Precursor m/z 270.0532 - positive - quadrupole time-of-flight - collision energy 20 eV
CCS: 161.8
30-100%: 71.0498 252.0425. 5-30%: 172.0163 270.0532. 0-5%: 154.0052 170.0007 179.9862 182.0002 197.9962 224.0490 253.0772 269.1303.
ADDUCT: [M+H]+
FORMULA: C12H12ClNO4
FRAGMENTS: 252.0425 C12H11ClNO3+; 224.0490 C11H11ClNO2+; 197.9962 C8H5ClNO3+; 172.0163 C7H7ClNO2+; 170.0007 C7H5ClNO2+; 71.0498 C4H7O+
SMILES: O=C(O)c1cc(NC(=O)C2CCCO2)ccc1Cl
NAME: 2-chloro-5-[(2S)-oxolane-2-amido]benzoic acid
